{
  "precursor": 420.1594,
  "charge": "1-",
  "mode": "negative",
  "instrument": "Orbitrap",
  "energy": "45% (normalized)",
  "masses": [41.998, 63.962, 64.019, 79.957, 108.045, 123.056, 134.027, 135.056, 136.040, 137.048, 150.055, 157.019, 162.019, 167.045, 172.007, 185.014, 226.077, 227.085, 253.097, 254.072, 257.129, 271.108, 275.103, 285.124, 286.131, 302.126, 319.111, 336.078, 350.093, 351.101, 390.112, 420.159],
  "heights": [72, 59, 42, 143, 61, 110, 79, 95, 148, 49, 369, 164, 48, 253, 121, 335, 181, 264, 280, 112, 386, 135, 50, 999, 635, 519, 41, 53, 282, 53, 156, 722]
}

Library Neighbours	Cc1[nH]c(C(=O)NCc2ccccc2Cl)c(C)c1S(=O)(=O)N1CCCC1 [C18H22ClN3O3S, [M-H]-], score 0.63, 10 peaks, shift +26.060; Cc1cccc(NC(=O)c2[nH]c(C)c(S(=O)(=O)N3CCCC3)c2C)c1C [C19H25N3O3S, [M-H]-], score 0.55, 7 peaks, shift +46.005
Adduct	[M-H]-
Neutral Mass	421.1671
Candidate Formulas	C12H31N5O7S2 (+0.4 ppm), C20H27N3O5S (-1.1 ppm), C16H30ClF2NO7 (-2.9 ppm), C17H34ClF2NO2S2 (-4.9 ppm); 74 CHNOPSFCl formulas within 5 ppm
Formula	C20H27N3O5S
Fragments	286.131 C16H18N2O3-, 285.124 C16H17N2O3-, 257.129 C15H17N2O2-
Groups	amide, methoxy, sulfonamide, benzene ring, pyrrolidine
Smiles	COc1ccc(OC)c(CNC(=O)c2[nH]c(C)c(S(=O)(=O)N3CCCC3)c2C)c1
Name	N-[(2,5-DIMETHOXYPHENYL)METHYL]-3,5-DIMETHYL-4-(PYRROLIDINE-1-SULFONYL)-1H-PYRROLE-2-CARBOXAMIDE
